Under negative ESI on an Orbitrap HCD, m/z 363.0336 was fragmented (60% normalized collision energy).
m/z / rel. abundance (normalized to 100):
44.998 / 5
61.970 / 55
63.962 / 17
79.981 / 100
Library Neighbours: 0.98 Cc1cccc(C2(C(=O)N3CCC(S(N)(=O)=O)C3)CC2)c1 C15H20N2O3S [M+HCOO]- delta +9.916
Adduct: [M+HCOO]-
Candidate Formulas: C11H12ClFN4O2S (+0.1 ppm), C10H12FN4O3PS (+0.7 ppm), C7H13F2N4O4PS (-2.9 ppm), C8H13ClF2N4O3S (-3.5 ppm); 45 CHNOPSFCl formulas within 5 ppm
Formula: C11H12ClFN4O2S
Smiles: NS(=O)(=O)CCc1cn(Cc2ccc(F)c(Cl)c2)nn1
